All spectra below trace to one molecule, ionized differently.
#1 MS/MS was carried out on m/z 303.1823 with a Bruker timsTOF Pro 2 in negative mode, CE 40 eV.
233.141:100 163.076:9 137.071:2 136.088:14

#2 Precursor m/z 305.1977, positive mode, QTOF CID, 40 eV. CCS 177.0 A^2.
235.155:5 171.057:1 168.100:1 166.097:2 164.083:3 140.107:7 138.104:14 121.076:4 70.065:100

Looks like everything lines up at 304.1896 from 303.1823 as [M-H]-; 304.1904 from 305.1977 as [M+H]+ neutral.
Formula: C16H24N4O2
Fragments: from the [M+H]+ precursor, 235.155 C12H19N4O+; 140.107 C8H14NO+; 138.104 C7H12N3+; 121.076 C7H9N2+; 70.065 C4H8N+
Smiles: CC(C)C(=O)N1CCCC1C(=O)Nc1cnn2c1CCCC2
